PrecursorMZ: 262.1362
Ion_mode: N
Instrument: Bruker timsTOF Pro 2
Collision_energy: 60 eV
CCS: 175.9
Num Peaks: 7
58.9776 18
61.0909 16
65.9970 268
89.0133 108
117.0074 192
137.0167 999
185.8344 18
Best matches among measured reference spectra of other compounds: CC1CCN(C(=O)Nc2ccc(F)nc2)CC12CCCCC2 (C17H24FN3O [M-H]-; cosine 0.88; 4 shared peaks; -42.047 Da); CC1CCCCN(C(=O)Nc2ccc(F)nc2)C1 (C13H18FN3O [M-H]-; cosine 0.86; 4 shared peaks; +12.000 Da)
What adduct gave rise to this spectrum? [M-H]-
Assigned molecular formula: C14H18FN3O
Exercise: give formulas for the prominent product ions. 137.0167 C6H2FN2O-, 89.0133 C5HN2-, 65.9970 C3NO-
What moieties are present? urea; pyridine; aryl fluoride
Structural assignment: O=C(Nc1ccc(F)nc1)N1CC2(CCCCC2)C1
